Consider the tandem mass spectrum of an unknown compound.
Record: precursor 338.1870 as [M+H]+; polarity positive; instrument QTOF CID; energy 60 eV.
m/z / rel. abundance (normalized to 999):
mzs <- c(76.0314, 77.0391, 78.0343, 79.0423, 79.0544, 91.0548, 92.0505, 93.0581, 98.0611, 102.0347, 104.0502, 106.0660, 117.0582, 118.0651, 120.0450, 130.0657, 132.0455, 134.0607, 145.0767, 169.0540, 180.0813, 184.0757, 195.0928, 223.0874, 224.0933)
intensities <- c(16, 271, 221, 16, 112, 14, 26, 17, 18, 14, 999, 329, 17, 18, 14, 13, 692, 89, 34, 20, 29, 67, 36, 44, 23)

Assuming [M+H]+, what neutral mass results? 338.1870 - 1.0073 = 337.1797 Da.
We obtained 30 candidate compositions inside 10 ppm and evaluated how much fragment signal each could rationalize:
C17H24FN3O3 -1.3 ppm, 94%
C20H23N3O2 +2.1 ppm, 99%
C18H28NO3P -2.8 ppm, 95%
C15H24ClN7 +4.6 ppm, 94%
C13H20FN9O +6.6 ppm, 97%
C20H23N3O2 was retained as the molecular formula: +2.1 ppm, RDBE 11, best fragment agreement.
Peak-by-peak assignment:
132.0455 C8H6NO+, loss of C12H18N2O
106.0660 C7H8N+, loss of C13H16N2O2
104.0502 C7H6N+, loss of C13H18N2O2
78.0343 C5H4N+, loss of C15H20N2O2
77.0391 C6H5+, loss of C14H19N3O2; phenyl
Bond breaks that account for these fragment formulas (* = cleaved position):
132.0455 *C(=O)N(C)c1ccccc1
106.0660 *N(C)c1ccccc1
104.0502 *N(C)c1ccccc1
77.0391 *c1ccccc1
Result: 3-({[(cyclopropylmethyl)carbamoyl]methyl}amino)-N-methyl-N-phenylbenzamide | C20H23N3O2 | CN(C(=O)c1cccc(NCC(=O)NCC2CC2)c1)c1ccccc1
